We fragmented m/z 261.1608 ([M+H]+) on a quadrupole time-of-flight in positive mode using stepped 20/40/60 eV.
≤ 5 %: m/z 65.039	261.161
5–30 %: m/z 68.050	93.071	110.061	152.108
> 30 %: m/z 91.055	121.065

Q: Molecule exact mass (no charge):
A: 260.1525
Q: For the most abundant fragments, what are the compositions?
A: 121.065 C8H9O+, 110.061 C6H8NO+, 93.071 C7H9+, 91.055 C7H7+, 68.050 C4H6N+
Q: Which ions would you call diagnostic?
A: 91.055 = benzyl/tropylium
Q: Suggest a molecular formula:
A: C15H20N2O2
Q: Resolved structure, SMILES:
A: COc1ccccc1CN(C)Cc1c(C)noc1C
Q: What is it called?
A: [(3,5-dimethyl-1,2-oxazol-4-yl)methyl][(2-methoxyphenyl)methyl]methylamine
